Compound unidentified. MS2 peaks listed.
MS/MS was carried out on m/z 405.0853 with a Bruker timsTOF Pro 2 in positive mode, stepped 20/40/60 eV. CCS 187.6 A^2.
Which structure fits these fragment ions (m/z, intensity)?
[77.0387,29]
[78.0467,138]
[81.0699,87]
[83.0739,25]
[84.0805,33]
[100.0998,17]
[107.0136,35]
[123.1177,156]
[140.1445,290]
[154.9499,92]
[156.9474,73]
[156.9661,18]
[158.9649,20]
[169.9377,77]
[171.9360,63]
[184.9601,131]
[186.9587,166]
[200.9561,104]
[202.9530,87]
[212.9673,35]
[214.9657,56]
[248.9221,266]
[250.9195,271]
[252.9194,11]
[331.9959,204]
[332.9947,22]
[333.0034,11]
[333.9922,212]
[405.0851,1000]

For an [M+H]+ ion, the uncharged species has mass 405.0853 - 1.0073 = 404.0780 Da.
Elemental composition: C16H25BrN2O3S, +2.7 ppm, RDBE 5.
With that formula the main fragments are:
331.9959 C12H15BrNO3S+, loss of C4H11N
248.9221 C7H6BrO3S+, loss of C9H20N2
184.9601 C7H6BrO+, loss of C9H20N2O2S
154.9499 C6H4Br+, loss of C10H22N2O3S
140.1445 C9H18N+, loss of C7H8BrNO3S
123.1177 C9H15+, loss of C7H11BrN2O3S
78.0467 C6H6+, loss of C10H20BrN2O3S
Q: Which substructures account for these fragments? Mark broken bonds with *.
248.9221 *S(=O)(=O)c1ccc(Br)c(OC)c1
184.9601 *c1ccc(Br)c(OC)c1
154.9499 *c1ccc(Br)c(*)c1
140.1445 *C1CC(C)(C)NC(C)(C)C1
The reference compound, COc1cc(S(=O)(=O)NC2CC(C)(C)NC(C)(C)C2)ccc1Br, has the formula C16H25BrN2O3S.
